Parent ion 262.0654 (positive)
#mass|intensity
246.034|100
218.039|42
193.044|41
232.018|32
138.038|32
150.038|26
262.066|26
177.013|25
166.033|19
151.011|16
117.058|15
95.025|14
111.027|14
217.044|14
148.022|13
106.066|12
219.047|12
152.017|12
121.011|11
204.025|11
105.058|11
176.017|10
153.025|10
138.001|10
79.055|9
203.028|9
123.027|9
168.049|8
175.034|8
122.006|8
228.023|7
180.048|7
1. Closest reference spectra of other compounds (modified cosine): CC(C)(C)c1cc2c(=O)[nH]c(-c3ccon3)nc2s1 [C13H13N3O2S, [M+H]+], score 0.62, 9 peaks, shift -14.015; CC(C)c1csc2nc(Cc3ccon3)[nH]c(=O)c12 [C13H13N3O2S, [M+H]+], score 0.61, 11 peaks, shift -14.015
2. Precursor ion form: [M+H]+
3. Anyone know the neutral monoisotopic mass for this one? 261.0572
4. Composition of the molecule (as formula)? C12H11N3O2S
5. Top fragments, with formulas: 246.034 C11H8N3O2S+, 232.018 C10H6N3O2S+, 218.039 C10H8N3OS+, 204.025 C9H6N3OS+, 193.044 C9H9N2OS+, 177.013 C8H5N2OS+, 176.017 C9H6NOS+, 175.034 C9H7N2S+
6. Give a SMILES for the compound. CC(C)c1csc2nc(-c3ccon3)[nH]c(=O)c12
7. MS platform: Bruker timsTOF Pro 2
8. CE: 40 eV
9. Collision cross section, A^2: 154.3
